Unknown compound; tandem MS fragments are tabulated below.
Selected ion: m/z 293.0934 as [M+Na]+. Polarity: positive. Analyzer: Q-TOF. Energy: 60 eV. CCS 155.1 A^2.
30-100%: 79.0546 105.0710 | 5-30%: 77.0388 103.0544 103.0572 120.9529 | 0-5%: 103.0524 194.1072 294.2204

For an [M+Na]+ ion, the uncharged species has mass 293.0934 - 22.9892 = 270.1042 Da.
28 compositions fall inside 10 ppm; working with C12H18N2O3S (+1.4 ppm; RDBE 5).
Sub-formulas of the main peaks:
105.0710 C8H9+, loss of C4H9N2NaO3S
103.0544 C8H7+, loss of C4H11N2NaO3S
79.0546 C6H7+, loss of C6H11N2NaO3S
77.0388 C6H5+, loss of C6H13N2NaO3S; phenyl
Explained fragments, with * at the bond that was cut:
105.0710 *CCc1ccccc1
103.0544 *CCc1ccccc1
79.0546 *c1ccccc1
77.0388 *c1ccccc1
Identity: 3-(2-methanesulfonylethyl)-1-(2-phenylethyl)urea, C12H18N2O3S, structure C(CNC(=O)NCCS(C)(=O)=O)c1ccccc1.
